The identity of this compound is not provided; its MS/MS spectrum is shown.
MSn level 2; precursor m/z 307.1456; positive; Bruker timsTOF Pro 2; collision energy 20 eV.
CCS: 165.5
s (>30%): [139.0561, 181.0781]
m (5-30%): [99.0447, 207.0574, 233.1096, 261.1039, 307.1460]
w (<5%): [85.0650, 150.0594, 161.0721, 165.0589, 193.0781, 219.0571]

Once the [M+H]+ adduct is accounted for, M = 307.1456 - 1.0073 = 306.1383 Da.
Elemental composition C16H19FN2O3 (+1.2 ppm, RDBE 8), picked from 33 formulas within 10 ppm.
Peak-by-peak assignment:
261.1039 C14H14FN2O2+, loss of ethanol (C2H6O)
233.1096 C13H14FN2O+, loss of C3H6O2
207.0574 C10H8FN2O2+, loss of C6H12O
181.0781 C9H10FN2O+, loss of C7H10O2
139.0561 C8H8FO+, loss of C8H12N2O2
Fragment-to-structure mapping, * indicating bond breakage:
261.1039 *C1CC(c2nc(Cc3ccc(OC)c(F)c3)no2)C1
233.1096 *c1ccc(Cc2noc(C3CC(*)C3)n2)cc1F
207.0574 *c1nc(Cc2ccc(OC)c(F)c2)no1
139.0561 *Cc1ccc(OC)c(F)c1
The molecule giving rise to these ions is CCOC1CC(c2nc(Cc3ccc(OC)c(F)c3)no2)C1 (C16H19FN2O3).
